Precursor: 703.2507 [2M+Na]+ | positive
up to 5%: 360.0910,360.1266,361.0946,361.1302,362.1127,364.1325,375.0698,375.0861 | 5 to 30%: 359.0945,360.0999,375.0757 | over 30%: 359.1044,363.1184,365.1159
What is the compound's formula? C15H21ClN4O3
Write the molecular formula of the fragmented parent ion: C30H42Cl2N8NaO6+
MS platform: Bruker timsTOF Pro 2
Collision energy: stepped 20/40/60 eV
Collision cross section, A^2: 264.0
